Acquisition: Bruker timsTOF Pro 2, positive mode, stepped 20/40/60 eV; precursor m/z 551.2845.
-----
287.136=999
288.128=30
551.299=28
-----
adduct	[2M+Na]+
neutral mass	264.1474
formula	C14H20N2O3
precursor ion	C28H40N4NaO6+
fragments	287.136 C14H20N2NaO3+
rdbe	6
